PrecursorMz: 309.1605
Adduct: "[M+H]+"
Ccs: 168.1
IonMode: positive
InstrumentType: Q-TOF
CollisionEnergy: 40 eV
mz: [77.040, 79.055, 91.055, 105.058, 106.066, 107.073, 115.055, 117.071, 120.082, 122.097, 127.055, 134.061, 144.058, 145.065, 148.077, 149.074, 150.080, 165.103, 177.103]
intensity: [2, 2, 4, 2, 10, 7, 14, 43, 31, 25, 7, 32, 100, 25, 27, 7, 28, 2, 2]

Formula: C19H20N2O2
Smiles: CN(C)c1cccc(C(=O)NCCc2cc3ccccc3o2)c1
Name: N-[2-(1-benzofuran-2-yl)ethyl]-3-(dimethylamino)benzamide
